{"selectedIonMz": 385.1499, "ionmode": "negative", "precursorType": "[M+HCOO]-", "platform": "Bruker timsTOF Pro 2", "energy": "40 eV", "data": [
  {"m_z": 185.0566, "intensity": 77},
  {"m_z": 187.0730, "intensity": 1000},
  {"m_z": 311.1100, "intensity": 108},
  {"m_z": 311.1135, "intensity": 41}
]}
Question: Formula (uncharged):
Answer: C16H19F3N4O
Question: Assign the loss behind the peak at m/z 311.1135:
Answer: C3H6O2
Question: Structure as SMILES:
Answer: CCn1cnnc1CNC(=O)C(C)(C)c1cccc(C(F)(F)F)c1
